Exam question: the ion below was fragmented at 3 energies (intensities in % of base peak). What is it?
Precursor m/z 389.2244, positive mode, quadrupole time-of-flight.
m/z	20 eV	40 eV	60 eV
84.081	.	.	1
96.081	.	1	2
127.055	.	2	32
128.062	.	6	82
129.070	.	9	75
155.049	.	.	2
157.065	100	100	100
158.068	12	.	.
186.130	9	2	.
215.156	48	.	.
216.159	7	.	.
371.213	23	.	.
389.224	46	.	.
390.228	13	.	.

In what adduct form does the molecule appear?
[M+H]+
Assigned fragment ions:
371.213 C22H28FN2O2+; 215.156 C11H20FN2O+; 157.065 C11H9O+; 129.070 C10H9+; 128.062 C10H8+; 127.055 C10H7+
Anyone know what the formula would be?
C22H29FN2O3
Candidate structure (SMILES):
CC(C)C(F)C(=O)NCC1(O)CCN(C(=O)c2ccc3c(c2)CCC=C3)CC1
